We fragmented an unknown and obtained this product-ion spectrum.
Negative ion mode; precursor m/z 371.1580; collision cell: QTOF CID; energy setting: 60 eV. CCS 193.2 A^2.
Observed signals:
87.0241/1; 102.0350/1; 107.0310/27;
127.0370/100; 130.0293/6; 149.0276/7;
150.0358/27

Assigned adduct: [M-H]-. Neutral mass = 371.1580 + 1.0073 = 372.1653 Da.
Elemental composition C21H22F2N2O2 (+0.9 ppm, RDBE 11), picked from 82 formulas within 10 ppm.
Subformula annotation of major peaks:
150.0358 C8H5FNO-, loss of C13H16FNO
130.0293 C8H4NO-, loss of C13H17F2NO
127.0370 C7H5F2-, loss of C14H16N2O2
Matched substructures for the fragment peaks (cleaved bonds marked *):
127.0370 *Cc1cccc(F)c1F
The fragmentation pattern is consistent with O=C(Cc1cccc(F)c1F)NC1CCN(C(=O)CCc2ccccc2)C1, formula C21H22F2N2O2.
